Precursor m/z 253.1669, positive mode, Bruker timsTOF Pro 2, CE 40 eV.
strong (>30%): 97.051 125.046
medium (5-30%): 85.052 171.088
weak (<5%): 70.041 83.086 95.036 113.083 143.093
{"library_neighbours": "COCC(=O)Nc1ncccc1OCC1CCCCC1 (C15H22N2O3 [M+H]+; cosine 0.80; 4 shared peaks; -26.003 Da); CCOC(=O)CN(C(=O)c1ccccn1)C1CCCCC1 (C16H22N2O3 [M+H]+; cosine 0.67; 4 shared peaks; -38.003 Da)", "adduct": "[M+H]+", "neutral_mass": "252.1586", "candidate_formulas": "C9H21FN4O3 (-0.6 ppm), C12H20N4O2 (+4.0 ppm), C7H21ClN8 (+7.3 ppm), C11H24O6 (+9.3 ppm), C9H24N4O2S (-9.4 ppm); 7 CHNOPSFCl formulas within 10 ppm", "formula": "C12H20N4O2", "precursor_ion": "C12H21N4O2+", "smiles": "N(C(=O)COCC)c1ncn(C2CCCCC2)n1"}
